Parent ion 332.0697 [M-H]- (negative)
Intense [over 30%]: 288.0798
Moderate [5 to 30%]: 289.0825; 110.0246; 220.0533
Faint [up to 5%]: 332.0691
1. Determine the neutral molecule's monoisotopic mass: 333.0768
2. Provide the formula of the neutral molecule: C17H16ClNO4
3. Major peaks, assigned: 288.0798 C16H15ClNO2-, 220.0533 C12H11ClNO-, 110.0246 C5H4NO2-
4. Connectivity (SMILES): OC(=O)c1ccc(C(=O)N2CCCC2Cc2ccccc2Cl)o1
5. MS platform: Bruker timsTOF Pro 2
6. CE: 20 eV
7. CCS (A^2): 176.6
